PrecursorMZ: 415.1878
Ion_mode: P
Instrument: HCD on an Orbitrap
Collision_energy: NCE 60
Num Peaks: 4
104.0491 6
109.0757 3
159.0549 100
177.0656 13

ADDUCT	[M+H]+
FORMULA	C23H22N6O2
FRAGMENTS	177.0656 C9H9N2O2+; 159.0549 C9H7N2O+; 104.0491 C7H6N+
RDBE	16
GROUPS	amide, benzene ring, imidazole, pyrazole
SMILES	Cc1cc(NC(=O)c2nn(C)c3ccccc23)ccc1NC(=O)c1cnc2n1CCC2
